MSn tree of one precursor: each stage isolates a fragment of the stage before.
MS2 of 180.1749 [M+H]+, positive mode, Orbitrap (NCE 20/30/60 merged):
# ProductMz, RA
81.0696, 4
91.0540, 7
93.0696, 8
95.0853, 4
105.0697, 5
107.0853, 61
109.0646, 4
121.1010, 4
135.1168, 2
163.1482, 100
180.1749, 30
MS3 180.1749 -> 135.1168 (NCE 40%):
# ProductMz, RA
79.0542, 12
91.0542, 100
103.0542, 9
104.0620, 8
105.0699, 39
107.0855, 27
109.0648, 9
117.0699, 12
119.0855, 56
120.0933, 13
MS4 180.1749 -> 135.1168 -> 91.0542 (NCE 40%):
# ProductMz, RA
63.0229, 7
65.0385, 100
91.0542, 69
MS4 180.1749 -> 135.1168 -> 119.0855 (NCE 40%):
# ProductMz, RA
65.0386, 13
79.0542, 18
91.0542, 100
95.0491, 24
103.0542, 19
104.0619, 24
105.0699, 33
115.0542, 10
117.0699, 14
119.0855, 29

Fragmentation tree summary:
C12H22N+ -(C2H7N)-> C10H15+ -(C3H8)-> C7H7+
C12H22N+ -(C2H7N)-> C10H15+ -(CH4)-> C9H11+
Q: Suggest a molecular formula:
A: C12H21N
Q: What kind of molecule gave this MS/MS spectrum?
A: Organonitrogen compounds / Amines
Q: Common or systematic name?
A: Memantine
Q: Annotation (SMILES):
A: CC12CC3CC(C)(C1)CC(N)(C3)C2
